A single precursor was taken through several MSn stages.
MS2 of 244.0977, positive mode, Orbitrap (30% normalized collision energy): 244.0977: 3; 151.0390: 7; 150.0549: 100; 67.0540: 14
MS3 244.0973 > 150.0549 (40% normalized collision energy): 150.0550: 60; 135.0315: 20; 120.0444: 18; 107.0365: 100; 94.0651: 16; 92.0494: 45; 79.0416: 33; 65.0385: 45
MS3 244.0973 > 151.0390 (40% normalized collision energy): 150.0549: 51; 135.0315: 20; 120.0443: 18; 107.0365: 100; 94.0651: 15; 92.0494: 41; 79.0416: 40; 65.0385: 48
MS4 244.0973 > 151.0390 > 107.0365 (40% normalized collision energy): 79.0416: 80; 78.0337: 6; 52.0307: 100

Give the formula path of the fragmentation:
C14H14NO3+ -(C6H6O)-> C8H8NO2+
C14H14NO3+ -(C6H7N)-> C8H7O3+
Q: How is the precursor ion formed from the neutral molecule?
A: [M+H-H2O]+
Q: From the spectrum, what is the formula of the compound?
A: C14H15NO4
Q: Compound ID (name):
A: 4-(cyclopent-3-ene-1-amido)-2-methoxybenzoic acid
Q: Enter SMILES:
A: COc1cc(NC(=O)C2CC=CC2)ccc1C(=O)O
